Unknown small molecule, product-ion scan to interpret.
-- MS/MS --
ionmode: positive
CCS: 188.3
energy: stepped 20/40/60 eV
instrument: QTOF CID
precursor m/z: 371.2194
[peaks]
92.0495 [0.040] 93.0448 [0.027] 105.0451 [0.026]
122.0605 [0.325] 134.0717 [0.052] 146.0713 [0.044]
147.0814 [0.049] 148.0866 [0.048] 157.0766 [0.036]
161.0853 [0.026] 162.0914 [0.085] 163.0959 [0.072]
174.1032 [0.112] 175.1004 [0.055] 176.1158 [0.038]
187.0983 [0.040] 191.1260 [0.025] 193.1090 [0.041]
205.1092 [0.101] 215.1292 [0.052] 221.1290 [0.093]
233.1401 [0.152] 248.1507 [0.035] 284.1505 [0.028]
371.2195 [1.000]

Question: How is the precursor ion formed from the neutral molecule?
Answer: [M+H]+
Question: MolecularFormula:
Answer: C19H26N6O2
Question: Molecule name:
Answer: 4-[(3R)-3-{[(5-methoxypyridin-3-yl)methyl]amino}pyrrolidin-1-yl]-N,5,6-trimethylpyrimidine-2-carboxamide
Question: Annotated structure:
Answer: c1ncc(CNC2CCN(c3nc(C(=O)NC)nc(C)c3C)C2)cc1OC
